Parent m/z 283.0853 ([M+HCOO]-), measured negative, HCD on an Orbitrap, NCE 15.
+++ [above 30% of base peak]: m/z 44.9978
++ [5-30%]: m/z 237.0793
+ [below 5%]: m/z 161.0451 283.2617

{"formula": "C9H18O5S", "fragments": "237.0793 C9H17O5S-, 161.0451 C6H9O5-", "class": "Organooxygen compounds / Carbohydrates and carbohydrate conjugates", "smiles": "CC(C)SC1OC(CO)C(O)C(O)C1O", "name": "IPTG"}
